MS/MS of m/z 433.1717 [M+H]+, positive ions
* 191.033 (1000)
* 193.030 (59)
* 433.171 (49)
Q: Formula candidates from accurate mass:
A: C14H31ClFN6O2PS (+1.1 ppm), C21H25FN4O3S (+3.0 ppm), C12H24F3N8O4P (+7.9 ppm); 191 CHNOPSFCl formulas within 10 ppm
Q: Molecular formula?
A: C21H25FN4O3S
Q: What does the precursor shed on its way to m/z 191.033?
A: C10H18N4O3
Q: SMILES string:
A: CC(=O)NCC(=O)NCC(=O)N1CCN(Cc2ccc(-c3ccccc3F)s2)CC1
Q: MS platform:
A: Bruker timsTOF Pro 2
Q: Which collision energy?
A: 20 eV
Q: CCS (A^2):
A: 197.6
